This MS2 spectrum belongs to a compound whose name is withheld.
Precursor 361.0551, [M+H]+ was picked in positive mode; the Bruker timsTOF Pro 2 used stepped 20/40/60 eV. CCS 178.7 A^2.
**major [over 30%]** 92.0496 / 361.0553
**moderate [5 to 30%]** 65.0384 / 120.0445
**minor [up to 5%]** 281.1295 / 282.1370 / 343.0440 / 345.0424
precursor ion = C17H18BrN2O2+
fragments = 343.0440 C17H16BrN2O+, 120.0445 C7H6NO+, 92.0496 C6H6N+, 65.0384 C5H5+
neutral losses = H2O (water) to 343.0440
formula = C17H17BrN2O2
groups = amide, benzene ring, pyridine, aryl bromide
smiles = Cc1cccc(C(=O)N2CC(C)(C)Oc3cc(Br)ccc32)n1
